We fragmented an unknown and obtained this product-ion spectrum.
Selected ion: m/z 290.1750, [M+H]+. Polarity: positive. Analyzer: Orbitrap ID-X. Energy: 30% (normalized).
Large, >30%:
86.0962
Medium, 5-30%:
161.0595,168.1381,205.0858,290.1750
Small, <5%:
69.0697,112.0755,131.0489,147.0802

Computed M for [M+H]+: 290.1750 - 1.0073 = 289.1677
8 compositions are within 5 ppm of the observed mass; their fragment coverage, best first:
C17H23NO3 -0.2 ppm, 100%
C7H21F2N7O3 +1.1 ppm, 86%
C10H23N7OS -2.6 ppm, 86%
C12H24ClN5O +2.7 ppm, 86%
C11H24N5O2P +3.3 ppm, 86%
C17H23NO3 accounts for m/z 168.1381 as C10H18NO+, something the runner-up C7H21F2N7O3 cannot do.
best_formula=C17H23NO3 ppm_error=-0.2 rdbe=7
So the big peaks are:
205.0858 C12H13O3+, loss of piperidine (C5H11N)
168.1381 C10H18NO+, loss of C7H6O2
161.0595 C10H9O2+, loss of C7H15NO
112.0755 C6H10NO+, loss of C11H14O2
86.0962 C5H12N+, loss of C12H12O3
Structural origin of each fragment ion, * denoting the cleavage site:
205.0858 *C(=O)CCCCc1ccc2c(c1)OCO2
168.1381 *CCCCC(=O)N1CCCCC1
161.0595 *CCCc1ccc2c(c1)OCO2
112.0755 *C(=O)N1CCCCC1
What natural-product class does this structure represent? Alkaloids > Lysine alkaloids
Taxonomic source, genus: Piper
Annotated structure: Tetrahydropiperine (C17H23NO3), O=C(CCCCc1ccc2c(c1)OCO2)N1CCCCC1
